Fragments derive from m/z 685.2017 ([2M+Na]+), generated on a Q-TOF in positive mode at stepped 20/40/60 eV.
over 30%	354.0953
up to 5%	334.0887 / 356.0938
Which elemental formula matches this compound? C15H19F2NO3S
